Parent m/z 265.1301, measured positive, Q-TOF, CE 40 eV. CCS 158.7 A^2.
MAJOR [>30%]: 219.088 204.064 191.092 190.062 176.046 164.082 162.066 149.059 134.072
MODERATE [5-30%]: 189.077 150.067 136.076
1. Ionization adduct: [M+H]+
2. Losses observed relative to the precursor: C3H6O2 (C3H6O2 (methyl acetate or propionic acid)) to 191.092
3. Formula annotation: C12H16N4O3
4. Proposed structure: Cc1noc(C2C(C)OCCN2Cc2ccon2)n1
